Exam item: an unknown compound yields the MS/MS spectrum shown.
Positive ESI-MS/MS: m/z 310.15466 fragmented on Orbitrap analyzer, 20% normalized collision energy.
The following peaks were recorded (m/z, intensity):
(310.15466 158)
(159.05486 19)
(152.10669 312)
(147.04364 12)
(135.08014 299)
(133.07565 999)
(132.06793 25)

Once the [M+H]+ adduct is accounted for, M = 310.15466 - 1.0073 = 309.1474 Da.
Tolerance 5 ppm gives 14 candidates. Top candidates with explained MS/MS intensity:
C18H19N3O2 -1.1 ppm, 100%
C13H20ClN7 +1.7 ppm, 61%
C11H19N9S -3.3 ppm, 61%
C11H16FN9O +3.9 ppm, 99%
C15H20FN3O3 -4.8 ppm, 100%
Tie-break: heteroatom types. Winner C18H19N3O2 (-1.1 ppm, RDBE 11); runner-up C15H20FN3O3 needs more element kinds.
Reading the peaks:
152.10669 C9H14NO+, loss of C9H6N2O
135.08014 C9H11O+, loss of C9H9N3O
133.07565 C8H9N2+, loss of C10H11NO2
Substructure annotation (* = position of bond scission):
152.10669 *NCCc1cccc(OC)c1
135.08014 *CCc1cccc(OC)c1
133.07565 *Nc1c[nH]c2ccccc12
What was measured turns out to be COc1cccc(CCNC(=O)Nc2c[nH]c3ccccc23)c1, i.e. C18H19N3O2.
